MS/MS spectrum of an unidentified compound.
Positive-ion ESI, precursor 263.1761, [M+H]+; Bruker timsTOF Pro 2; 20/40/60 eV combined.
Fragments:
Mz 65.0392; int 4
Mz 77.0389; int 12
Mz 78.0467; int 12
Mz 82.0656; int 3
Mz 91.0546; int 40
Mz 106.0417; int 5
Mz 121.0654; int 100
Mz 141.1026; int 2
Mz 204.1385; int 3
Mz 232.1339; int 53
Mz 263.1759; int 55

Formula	C15H22N2O2
Smiles	CNC(=O)C1CCN(Cc2cccc(OC)c2)CC1
